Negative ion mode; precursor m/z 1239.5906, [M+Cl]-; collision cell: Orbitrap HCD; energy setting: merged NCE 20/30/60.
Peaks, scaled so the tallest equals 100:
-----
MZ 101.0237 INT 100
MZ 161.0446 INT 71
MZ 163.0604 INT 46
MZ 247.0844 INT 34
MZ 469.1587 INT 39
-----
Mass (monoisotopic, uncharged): 1204.6241
Precursor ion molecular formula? C59H96ClO25-
Write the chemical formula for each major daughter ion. 163.0604 C6H11O5-; 161.0446 C6H9O5-; 101.0237 C4H5O3-
Give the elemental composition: C59H96O25
RDB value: 12
Natural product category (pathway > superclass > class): Terpenoids / Triterpenoids
Annotated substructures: ester, alcohol, glycoside
Structure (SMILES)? CC1OC(OC2C(CO)OC(OCC3OC(OC(=O)C45CCC(C)(C)CC4C4=CCC6C7(C)CCC(OC8OCC(O)C(O)C8OC8OC(C)C(O)C(O)C8O)C(C)(C)C7CCC6(C)C4(C)CC5)C(O)C(O)C3O)C(O)C2O)C(O)C(O)C1O
Substance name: Hederasaponin B
